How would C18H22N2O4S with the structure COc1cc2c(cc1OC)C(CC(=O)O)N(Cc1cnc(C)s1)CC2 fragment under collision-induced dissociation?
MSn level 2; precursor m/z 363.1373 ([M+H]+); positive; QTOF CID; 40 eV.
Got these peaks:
m_z: 112.022, intensity: 100 | m_z: 192.103, intensity: 18 | m_z: 190.087, intensity: 7 | m_z: 232.097, intensity: 5 | m_z: 189.092, intensity: 4 | m_z: 250.109, intensity: 3 | m_z: 70.996, intensity: 3 | m_z: 165.092, intensity: 3
CCS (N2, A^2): 187.2
